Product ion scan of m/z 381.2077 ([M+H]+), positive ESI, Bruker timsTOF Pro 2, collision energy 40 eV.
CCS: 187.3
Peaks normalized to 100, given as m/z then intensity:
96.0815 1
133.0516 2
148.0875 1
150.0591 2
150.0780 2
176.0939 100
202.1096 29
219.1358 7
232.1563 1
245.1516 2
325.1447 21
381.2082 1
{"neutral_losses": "C4H8 (butene) to 325.1447", "formula": "C17H28N6O2S", "groups": "tertiary amine; aniline nitrogen; piperazine; pyrazole; pyrimidine", "smiles": "Cc1nc(N2CCN(CCS(C)(=O)=O)CC2)c2cnn(C(C)(C)C)c2n1"}
